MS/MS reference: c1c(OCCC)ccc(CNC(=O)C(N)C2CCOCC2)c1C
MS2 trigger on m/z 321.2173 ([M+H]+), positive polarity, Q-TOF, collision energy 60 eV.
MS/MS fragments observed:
(77.0392) 11.4
(91.0547) 9.8
(93.0702) 2.4
(103.0555) 3.7
(121.0656) 100.0
CCS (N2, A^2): 189.8
